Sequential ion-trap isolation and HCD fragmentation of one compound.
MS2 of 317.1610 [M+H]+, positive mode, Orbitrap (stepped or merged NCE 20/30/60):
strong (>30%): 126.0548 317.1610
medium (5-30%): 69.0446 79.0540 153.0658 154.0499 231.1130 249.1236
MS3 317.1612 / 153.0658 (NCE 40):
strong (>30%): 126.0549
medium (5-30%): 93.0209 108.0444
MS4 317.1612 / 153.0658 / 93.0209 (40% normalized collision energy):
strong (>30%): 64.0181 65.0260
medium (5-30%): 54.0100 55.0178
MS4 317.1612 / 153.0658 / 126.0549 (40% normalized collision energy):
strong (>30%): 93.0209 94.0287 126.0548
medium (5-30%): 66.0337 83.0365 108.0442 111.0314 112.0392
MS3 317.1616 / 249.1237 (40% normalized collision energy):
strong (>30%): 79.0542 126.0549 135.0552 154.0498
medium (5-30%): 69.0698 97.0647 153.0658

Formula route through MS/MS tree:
C16H21N4O3+, minus C9H12N2O gives C7H9N2O2+, minus C2H6NO gives C5H3NO+
C16H21N4O3+, minus C9H12N2O gives C7H9N2O2+, minus CHN gives C6H8NO2+
C16H21N4O3+, minus C3H4N2 gives C13H17N2O3+
Q: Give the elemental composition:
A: C16H20N4O3
Q: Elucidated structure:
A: COc1cccc(C(=O)NC2CC(Cn3ccnc3)CC2O)n1
